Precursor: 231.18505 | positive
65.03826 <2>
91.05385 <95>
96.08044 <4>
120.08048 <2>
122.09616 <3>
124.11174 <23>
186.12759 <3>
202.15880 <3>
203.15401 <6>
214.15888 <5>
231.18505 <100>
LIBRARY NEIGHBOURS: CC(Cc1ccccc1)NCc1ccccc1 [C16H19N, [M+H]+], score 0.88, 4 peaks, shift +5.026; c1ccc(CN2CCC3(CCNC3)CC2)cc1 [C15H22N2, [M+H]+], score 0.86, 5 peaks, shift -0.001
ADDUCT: [M+H]+
NEUTRAL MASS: 230.1783
FORMULA: C15H22N2
PRECURSOR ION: C15H23N2+
FRAGMENTS: 203.15401 C13H19N2+, 124.11174 C8H14N+, 91.05385 C7H7+
SMILES: c1ccc(CN2CCCCC23CCNC3)cc1
INSTRUMENT: Orbitrap ID-X
COLLISION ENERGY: NCE 20/45/60 merged
